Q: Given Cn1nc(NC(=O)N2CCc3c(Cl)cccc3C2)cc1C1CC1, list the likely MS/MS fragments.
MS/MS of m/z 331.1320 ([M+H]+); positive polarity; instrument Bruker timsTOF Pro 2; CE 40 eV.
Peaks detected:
109.077 (0.02),
116.062 (0.02),
117.058 (0.04),
124.051 (0.03),
132.081 (0.12),
133.088 (0.06),
136.051 (0.07),
136.087 (0.04),
139.031 (0.16),
151.031 (0.05),
164.082 (1.00),
168.058 (0.68)
CCS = 184.9
